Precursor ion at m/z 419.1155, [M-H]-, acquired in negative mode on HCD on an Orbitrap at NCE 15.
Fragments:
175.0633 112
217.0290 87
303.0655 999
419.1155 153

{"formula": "C24H21ClN2O3", "name": "AMPK activator 4", "smiles": "CC(C)(Oc1ccc(Cl)cc1)C(=O)Nc1ccc(OCc2ccc(C#N)cc2)cc1"}
